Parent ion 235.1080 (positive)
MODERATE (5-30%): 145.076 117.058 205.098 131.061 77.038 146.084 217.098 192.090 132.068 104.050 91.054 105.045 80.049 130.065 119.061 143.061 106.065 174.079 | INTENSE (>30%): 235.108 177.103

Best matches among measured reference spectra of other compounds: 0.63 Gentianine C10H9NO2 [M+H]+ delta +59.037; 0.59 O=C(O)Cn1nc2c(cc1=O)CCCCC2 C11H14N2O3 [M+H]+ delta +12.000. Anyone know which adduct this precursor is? [M+H-NH3]+. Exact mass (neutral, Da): 251.1270. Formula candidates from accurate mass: C12H17N3O3 (+1.1 ppm), C7H18ClN7O (+4.5 ppm), C10H22NO4P (-5.5 ppm), C11H22ClNO3 (-6.2 ppm); 9 CHNOPSFCl formulas within 10 ppm. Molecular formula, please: C12H17N3O3. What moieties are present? amide; methoxy; pyridine. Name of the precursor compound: 2-methoxy-5-{[(3-methyloxetan-3-yl)methyl]amino}pyridine-3-carboxamide. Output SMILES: COc1ncc(NCC2(C)COC2)cc1C(N)=O. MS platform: Bruker timsTOF Pro 2. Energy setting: stepped 20/40/60 eV. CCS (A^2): 147.8.
